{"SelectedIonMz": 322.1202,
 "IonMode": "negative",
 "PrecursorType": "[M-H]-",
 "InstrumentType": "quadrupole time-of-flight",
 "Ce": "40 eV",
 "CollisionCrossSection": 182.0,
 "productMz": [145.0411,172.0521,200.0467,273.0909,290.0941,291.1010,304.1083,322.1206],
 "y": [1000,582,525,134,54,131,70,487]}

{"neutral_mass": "323.1270", "precursor_ion": "C18H16N3O3-", "fragments": "200.0467 C10H6N3O2-; 172.0521 C9H6N3O-; 145.0411 C8H5N2O-", "formula": "C18H17N3O3", "rdbe": "12", "groups": "amide, methoxy, benzene ring, pyrimidine", "smiles": "COCc1cccc(C(=O)NCc2nc3ccccc3c(=O)[nH]2)c1"}
